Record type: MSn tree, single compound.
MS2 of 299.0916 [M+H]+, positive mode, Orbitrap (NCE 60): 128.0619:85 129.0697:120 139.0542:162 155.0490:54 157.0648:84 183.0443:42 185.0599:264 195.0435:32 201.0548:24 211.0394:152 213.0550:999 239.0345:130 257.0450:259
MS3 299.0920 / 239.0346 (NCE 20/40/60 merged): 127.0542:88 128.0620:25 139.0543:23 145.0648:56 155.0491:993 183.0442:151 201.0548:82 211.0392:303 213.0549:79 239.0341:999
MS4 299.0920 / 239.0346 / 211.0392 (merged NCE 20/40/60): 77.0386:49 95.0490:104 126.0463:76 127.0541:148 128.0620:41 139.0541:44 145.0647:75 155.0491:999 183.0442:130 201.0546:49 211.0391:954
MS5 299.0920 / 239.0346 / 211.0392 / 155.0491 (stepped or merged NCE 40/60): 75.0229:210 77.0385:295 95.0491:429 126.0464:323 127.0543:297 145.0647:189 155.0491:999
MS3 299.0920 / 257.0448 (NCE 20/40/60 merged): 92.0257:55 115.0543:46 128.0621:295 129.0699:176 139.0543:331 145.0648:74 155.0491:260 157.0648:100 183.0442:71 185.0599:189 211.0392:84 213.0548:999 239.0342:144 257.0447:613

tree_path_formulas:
C17H15O5+, minus C3H8O gives C14H7O4+, minus CO gives C13H7O3+, minus C2O2 gives C11H7O+
C17H15O5+, minus C3H6 gives C14H9O5+
FORMULA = C17H14O5
CLASS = Organoheterocyclic compounds > Benzopyrans > 1-benzopyrans
SMILES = CC(C)Oc1ccc2c(=O)c3cc(C(=O)O)ccc3oc2c1
